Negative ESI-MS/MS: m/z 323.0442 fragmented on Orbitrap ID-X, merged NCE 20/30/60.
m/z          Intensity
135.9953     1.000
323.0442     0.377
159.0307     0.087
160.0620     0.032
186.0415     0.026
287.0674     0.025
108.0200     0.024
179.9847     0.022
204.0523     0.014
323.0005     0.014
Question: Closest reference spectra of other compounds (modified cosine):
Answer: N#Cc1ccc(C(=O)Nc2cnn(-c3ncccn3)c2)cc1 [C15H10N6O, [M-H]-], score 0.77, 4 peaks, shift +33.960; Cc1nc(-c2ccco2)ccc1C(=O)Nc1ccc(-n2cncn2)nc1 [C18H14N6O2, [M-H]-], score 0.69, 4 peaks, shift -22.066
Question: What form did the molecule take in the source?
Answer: [M-H]-
Question: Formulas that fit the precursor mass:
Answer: C14H13ClN2O5 (+0.5 ppm), C10H17ClF3O4P (+3.0 ppm), C10H11F3N4O3S (+3.3 ppm), C15H9ClN6O (-3.6 ppm), C10H6F2N8O3 (-5.0 ppm); 51 CHNOPSFCl formulas within 5 ppm
Question: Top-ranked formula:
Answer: C15H9ClN6O
Question: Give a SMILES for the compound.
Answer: N#Cc1ccc(Cl)c(C(=O)Nc2cnn(-c3ncccn3)c2)c1
Question: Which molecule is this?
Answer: 2-chloro-5-cyano-N-[1-(pyrimidin-2-yl)-1H-pyrazol-4-yl]benzamide
